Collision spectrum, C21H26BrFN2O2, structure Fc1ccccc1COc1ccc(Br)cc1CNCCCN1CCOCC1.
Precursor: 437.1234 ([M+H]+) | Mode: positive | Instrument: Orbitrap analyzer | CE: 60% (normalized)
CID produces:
                  m/z    Relative intensity
-------------------------------------------
              100.075                    18
              109.044                   100
              128.107                    21
              214.079                     2
